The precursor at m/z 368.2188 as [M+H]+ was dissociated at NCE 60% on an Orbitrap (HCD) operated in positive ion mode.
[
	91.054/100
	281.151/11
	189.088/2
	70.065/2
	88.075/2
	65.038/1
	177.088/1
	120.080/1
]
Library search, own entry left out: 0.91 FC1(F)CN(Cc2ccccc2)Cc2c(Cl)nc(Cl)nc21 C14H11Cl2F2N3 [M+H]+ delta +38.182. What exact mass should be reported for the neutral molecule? 367.2121. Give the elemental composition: C19H25N7O. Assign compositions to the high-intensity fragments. 281.151 C15H17N6+; 91.054 C7H7+. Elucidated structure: c12cnn(C)c1nc(N1CCN(CCO)CC1)nc2NCc1ccccc1.
